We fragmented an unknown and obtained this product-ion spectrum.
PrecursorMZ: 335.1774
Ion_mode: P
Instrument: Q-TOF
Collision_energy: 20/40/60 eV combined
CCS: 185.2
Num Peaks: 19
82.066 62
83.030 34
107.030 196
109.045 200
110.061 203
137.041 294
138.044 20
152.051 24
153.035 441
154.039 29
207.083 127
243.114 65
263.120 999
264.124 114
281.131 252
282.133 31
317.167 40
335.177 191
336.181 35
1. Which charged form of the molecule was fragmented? [M+H]+
2. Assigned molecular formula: C18H23FN2O3
3. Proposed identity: 3-[(cyclopropylmethoxy)methyl]-4-fluoro-N-[2-(5-oxopyrrolidin-2-yl)ethyl]benzamide
4. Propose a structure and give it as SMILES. O=C1CCC(CCNC(=O)c2ccc(F)c(COCC3CC3)c2)N1
